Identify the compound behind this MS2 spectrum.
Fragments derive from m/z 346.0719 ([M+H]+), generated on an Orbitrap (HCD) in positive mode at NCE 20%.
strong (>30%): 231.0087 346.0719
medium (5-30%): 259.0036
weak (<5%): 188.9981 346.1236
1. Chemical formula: C14H17Cl2N3O3
2. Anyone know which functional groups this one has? amide; pyridine; morpholine; aryl chloride
3. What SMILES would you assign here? O=C(C1CN(c2ncc(Cl)cc2Cl)CCO1)N1CCOCC1
